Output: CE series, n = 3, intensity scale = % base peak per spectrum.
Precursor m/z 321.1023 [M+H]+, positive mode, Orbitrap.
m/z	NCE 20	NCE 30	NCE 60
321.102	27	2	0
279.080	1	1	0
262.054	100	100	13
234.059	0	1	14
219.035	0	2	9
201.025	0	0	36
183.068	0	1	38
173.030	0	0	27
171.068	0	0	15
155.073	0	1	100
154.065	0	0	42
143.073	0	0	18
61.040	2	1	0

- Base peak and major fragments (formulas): 262.054 C13H12NO3S+, 234.059 C12H12NO2S+, 201.025 C11H7NOS+, 173.030 C10H7NS+, 154.065 C11H8N+
- Composition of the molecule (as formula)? C14H16N4O3S
- So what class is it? Substituted pyrroles
- In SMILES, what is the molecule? Cc1cc(-n2cccc2)c(S(C)(=O)=O)cc1C(=O)N=C(N)N
- Assigned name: Eniporide
